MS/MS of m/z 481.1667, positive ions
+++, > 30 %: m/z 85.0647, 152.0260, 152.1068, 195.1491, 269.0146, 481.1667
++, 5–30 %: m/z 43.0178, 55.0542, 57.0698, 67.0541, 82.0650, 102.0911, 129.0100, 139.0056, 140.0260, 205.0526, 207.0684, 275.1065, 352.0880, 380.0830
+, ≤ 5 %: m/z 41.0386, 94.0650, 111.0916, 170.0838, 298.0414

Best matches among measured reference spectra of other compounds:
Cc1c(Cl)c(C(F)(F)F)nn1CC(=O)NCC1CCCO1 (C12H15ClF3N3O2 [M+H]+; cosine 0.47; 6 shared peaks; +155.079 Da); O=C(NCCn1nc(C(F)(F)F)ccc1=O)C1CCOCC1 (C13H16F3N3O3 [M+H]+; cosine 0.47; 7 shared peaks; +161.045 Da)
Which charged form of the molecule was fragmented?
[M+H]+
Possible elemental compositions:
C22H29ClN4O4S (-0.8 ppm), C17H32ClF2N2O7P (-2.0 ppm), C20H20N10O5 (-5.0 ppm); 171 CHNOPSFCl formulas within 5 ppm
Predicted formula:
C22H29ClN4O4S
Peak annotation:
269.0146 C11H10ClN2O2S+; 195.1491 C11H19N2O+; 152.1068 C9H14NO+
Hallmark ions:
57.0698 = butyl cation
Report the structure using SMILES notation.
Cc1nn(-c2ccc(Cl)cc2)c(C)c1S(=O)(=O)N1CCC(C(=O)NCC2CCCO2)CC1
Name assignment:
1-{[1-(4-CHLOROPHENYL)-3,5-DIMETHYL-1H-PYRAZOL-4-YL]SULFONYL}-N-[(OXOLAN-2-YL)METHYL]PIPERIDINE-4-CARBOXAMIDE
Which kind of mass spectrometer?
Orbitrap ID-X, MSn scans merged into one pseudo-MS2
CE:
NCE 20/30/40/60 merged
